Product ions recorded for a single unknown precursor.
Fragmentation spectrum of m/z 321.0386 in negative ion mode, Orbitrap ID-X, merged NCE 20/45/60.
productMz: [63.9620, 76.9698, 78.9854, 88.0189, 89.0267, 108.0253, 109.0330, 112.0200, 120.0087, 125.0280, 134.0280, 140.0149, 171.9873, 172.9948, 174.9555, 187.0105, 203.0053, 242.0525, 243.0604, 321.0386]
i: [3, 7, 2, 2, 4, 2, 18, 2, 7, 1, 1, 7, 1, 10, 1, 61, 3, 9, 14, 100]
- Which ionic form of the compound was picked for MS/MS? [M-H]-
- State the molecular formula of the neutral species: C11H15FN2O4S2
- Report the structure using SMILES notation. CS(=O)(=O)Nc1ccc(S(=O)(=O)N2CCCC2)c(F)c1
